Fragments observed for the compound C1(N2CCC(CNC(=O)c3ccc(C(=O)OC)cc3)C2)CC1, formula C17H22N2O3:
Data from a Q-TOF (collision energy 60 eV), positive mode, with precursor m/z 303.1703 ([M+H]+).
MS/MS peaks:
74.0155|0.06[C6H2+] 75.0234|0.37[C6H3+] 77.0393|0.26[C6H5+] 79.0545|0.04[C6H7+] 80.0507|0.02[C5H6N+]
82.0655|0.05[C5H8N+] 91.0185|0.03[C6H3O+] 92.0260|0.10[C6H4O+] 103.0183|0.85[C7H3O+] 105.0343|0.03[C7H5O+]
107.0499|0.04[C7H7O+] 119.0134|0.51[C7H3O2+] 120.0211|0.56[C7H4O2+] 122.0972|0.03[C8H12N+] 135.0449|1.00[C8H7O2+]
163.0423|0.58
CCS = 175.9
